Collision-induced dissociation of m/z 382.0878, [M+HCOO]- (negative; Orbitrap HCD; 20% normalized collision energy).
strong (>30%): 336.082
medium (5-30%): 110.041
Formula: C15H16FN3O3S
Fragments: 336.082 C15H15FN3O3S-; 110.041 C6H5FN-
Neutral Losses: CH2O2 (formic acid from the adduct) to 336.082
Smiles: CN(C)S(=O)(=O)c1cccc(NC(=O)Cc2ccc(F)cn2)c1
